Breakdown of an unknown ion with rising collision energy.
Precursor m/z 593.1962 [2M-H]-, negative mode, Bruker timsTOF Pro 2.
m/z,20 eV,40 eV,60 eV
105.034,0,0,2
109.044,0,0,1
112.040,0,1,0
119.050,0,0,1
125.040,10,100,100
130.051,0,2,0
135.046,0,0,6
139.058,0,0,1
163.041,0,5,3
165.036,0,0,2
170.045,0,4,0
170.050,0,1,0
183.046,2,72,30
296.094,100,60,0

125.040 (C7H6FO-) becomes the base peak at high energy, while 296.094 (C14H15FNO5-) holds that role at low energy.
Q: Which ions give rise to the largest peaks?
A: 296.094 C14H15FNO5-, 125.040 C7H6FO-
Q: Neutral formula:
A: C14H16FNO5
Q: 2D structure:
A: Cc1ccc(F)c(OCC(=O)N2CCOCC2C(=O)O)c1
